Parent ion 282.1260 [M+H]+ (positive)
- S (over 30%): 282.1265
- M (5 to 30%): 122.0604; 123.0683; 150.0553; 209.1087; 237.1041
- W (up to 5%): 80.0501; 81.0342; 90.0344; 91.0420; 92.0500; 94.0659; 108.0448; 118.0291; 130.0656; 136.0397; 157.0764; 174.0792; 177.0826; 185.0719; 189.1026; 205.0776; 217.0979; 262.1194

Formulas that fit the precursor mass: C13H16FN3O3 (+4.1 ppm), C11H13F2N7 (-4.7 ppm), C8H16F5N3O2 (+8.7 ppm), C11H24NO3PS (-9.7 ppm); 22 CHNOPSFCl formulas within 10 ppm
Formula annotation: C13H16FN3O3
Formula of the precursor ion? C13H17FN3O3+
Proposed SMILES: COc1cc(C(=O)N2CC(F)CC2C(N)=O)cc(C)n1
Instrument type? Bruker timsTOF Pro 2
CE: 20/40/60 eV combined
